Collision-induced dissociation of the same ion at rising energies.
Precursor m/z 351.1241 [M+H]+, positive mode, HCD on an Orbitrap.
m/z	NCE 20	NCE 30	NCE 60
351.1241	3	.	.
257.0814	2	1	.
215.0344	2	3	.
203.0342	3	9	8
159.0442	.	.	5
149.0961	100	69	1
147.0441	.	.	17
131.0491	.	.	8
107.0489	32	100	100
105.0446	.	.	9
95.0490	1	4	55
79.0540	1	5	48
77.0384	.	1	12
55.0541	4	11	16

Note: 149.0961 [C10H13O+] is the top peak at low CE, replaced by 107.0489 [C7H7O+] once the energy is high.
Formula: C21H18O5
Smiles: O=c1ccc2c(OCCCCOc3ccccc3)c3ccoc3cc2o1
Name: 5-(4-Phenoxybutoxy)psoralen
